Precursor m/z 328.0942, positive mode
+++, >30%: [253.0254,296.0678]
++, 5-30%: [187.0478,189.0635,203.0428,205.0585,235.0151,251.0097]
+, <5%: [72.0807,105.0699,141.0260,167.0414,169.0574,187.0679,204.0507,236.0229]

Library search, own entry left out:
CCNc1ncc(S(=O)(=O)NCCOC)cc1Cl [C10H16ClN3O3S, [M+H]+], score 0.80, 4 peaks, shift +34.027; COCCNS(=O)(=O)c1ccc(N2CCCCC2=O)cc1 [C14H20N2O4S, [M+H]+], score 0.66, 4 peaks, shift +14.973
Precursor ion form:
[M+H]+
Mass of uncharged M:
327.0864
Assigned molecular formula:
C11H16F3N3O3S
Which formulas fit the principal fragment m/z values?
296.0678 C10H13F3N3O2S+; 253.0254 C8H8F3N2O2S+; 205.0585 C8H8F3N2O+
Report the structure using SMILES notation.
CCNS(=O)(=O)c1ccc(C(F)(F)F)nc1NCCOC
Instrument:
Orbitrap ID-X
CE:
NCE 30%
